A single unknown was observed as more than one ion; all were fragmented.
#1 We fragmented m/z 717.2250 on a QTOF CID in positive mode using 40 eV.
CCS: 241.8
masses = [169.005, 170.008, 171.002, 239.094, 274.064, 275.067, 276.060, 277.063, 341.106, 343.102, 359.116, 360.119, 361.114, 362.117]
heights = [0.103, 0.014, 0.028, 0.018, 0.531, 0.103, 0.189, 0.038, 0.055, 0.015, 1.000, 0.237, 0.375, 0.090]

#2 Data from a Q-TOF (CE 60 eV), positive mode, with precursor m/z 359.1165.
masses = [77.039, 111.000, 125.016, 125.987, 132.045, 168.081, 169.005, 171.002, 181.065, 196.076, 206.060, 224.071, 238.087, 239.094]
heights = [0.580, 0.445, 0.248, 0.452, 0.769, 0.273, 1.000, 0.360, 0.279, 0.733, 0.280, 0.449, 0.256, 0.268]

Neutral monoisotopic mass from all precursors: 358.1089 from 717.2250 as [2M+H]+; 358.1092 from 359.1165 as [M+H]+.
Molecular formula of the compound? C19H19ClN2O3
Label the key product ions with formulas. from the [2M+H]+ precursor, 359.116 C19H20ClN2O3+, 341.106 C19H18ClN2O2+, 274.064 C15H13ClNO2+, 169.005 C8H6ClO2+
Report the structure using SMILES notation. COc1ccc(Cl)cc1C(=O)Nc1cccc(CN2CCCC2=O)c1
What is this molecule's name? 5-chloro-2-methoxy-N-{3-[(2-oxopyrrolidin-1-yl)methyl]phenyl}benzamide
